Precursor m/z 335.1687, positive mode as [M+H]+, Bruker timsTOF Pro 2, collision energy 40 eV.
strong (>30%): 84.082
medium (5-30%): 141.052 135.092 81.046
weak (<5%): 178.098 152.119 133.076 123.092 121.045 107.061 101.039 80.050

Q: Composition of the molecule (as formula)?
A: C17H20F2N4O
Q: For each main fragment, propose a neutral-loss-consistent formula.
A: 141.052 C8H7F2+, 135.092 C8H11N2+, 84.082 C5H10N+
Q: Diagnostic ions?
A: 84.082 = tetrahydropyridinium (piperidine type)
Q: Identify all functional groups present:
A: urea, benzene ring, piperidine, pyrazole, aryl fluoride
Q: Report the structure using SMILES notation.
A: CC(NC(=O)N1CCCCC1c1cn[nH]c1)c1cccc(F)c1F
